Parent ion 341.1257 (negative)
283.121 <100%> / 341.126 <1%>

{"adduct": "[M-H]-", "neutral_mass": "342.1328", "formula": "C17H18N4O4", "groups": "carboxylic acid; amide; benzene ring; pyrrolidine; pyrimidine", "smiles": "O=C(O)COc1ccc(C(=O)Nc2cncnc2N2CCCC2)cc1", "instrument": "Bruker timsTOF Pro 2", "collision_energy": "20 eV", "ccs": "189.4"}
